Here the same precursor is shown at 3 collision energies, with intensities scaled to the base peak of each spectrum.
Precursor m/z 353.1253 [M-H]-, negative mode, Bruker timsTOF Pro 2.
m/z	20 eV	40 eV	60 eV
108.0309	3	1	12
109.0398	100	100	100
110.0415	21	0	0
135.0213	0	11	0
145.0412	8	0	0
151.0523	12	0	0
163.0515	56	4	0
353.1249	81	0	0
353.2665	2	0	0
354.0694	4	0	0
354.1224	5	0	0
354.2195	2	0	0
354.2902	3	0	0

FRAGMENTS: 163.0515 C8H7N2O2-, 151.0523 C7H7N2O2-, 135.0213 C6H3N2O2-, 109.0398 C5H5N2O-
FORMULA: C18H18N4O4
NAME: N-(3-hydroxypyridin-4-yl)-4-[3-(4-methoxyphenyl)-1,2,4-oxadiazol-5-yl]butanamide
SMILES: c1cc(-c2noc(CCCC(=O)Nc3ccncc3O)n2)ccc1OC
